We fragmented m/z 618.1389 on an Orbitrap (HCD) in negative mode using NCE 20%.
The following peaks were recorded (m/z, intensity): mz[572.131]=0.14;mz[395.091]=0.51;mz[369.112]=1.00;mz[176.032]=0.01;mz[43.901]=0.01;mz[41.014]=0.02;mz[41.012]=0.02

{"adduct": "[M+HCOO]-", "neutral_mass": "573.1406", "candidate_formulas": "C19H36Cl2F2N3O6PS (-0.1 ppm), C25H22F3N7O4S (+0.2 ppm), C15H27ClF3N7O11 (-0.4 ppm), C26H30ClF2NO7S (+1.3 ppm); 336 CHNOPSFCl formulas within 5 ppm", "formula": "C25H22F3N7O4S", "fragments": "572.131 C25H21F3N7O4S-", "neutral_losses": "CH2O2 (formic acid from the adduct) to 572.131", "class": "Organic nitrogen compounds > Organonitrogen compounds > Amines", "smiles": "CN(c1ccc(NC(=O)Nc2ccc(OC(F)(F)F)cc2)cc1)c1ccnc(Nc2cccc(S(N)(=O)=O)c2)n1"}
